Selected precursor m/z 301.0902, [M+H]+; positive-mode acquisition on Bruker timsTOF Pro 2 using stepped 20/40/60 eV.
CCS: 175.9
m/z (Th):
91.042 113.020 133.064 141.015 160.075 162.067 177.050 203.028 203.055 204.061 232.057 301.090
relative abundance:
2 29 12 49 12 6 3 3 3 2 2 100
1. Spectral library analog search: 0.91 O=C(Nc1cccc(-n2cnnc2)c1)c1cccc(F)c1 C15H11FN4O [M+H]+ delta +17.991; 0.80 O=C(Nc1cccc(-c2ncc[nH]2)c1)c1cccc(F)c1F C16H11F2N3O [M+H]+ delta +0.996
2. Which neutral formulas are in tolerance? C14H17FO4S (-0.8 ppm), C15H10F2N4O (+2.2 ppm), C11H17N4O2PS (+6.5 ppm); 49 CHNOPSFCl formulas within 10 ppm
3. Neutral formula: C15H10F2N4O
4. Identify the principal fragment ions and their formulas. 141.015 C7H3F2O+; 113.020 C6H3F2+
5. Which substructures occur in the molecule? amide, benzene ring, aryl fluoride
6. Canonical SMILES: O=C(Nc1cccc(-n2cnnc2)c1)c1cc(F)cc(F)c1
